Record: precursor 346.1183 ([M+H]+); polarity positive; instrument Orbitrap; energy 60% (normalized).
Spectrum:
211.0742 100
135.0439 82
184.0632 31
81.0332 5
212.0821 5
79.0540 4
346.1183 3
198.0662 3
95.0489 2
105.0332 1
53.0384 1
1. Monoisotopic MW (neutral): 345.1113
2. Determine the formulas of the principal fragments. 212.0821 C12H10N3O+, 135.0439 C8H7O2+, 81.0332 C5H5O+, 79.0540 C6H7+
3. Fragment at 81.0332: C5H5O+
4. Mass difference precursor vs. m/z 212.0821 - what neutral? C8H6O2
5. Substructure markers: 135.0439 = methylenedioxybenzyl or methoxybenzoyl
6. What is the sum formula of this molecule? C20H15N3O3
7. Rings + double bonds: 15
8. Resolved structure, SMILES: c1cc(NCc2ccc3c(c2)OCO3)ccc1-c1nc2ncccc2o1
